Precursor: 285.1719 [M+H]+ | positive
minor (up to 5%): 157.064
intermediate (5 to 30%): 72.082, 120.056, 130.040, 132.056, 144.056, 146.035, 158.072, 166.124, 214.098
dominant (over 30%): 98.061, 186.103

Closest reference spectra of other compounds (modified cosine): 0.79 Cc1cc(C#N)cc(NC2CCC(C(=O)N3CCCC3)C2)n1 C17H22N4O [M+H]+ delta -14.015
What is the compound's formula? C16H20N4O
Proposed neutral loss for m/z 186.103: C5H9NO
Propose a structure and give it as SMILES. C1CCCN1C(=O)C1CCC(Nc2ccc(C#N)nc2)C1
Instrument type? Bruker timsTOF Pro 2
CE: 40 eV
Collision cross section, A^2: 174.7
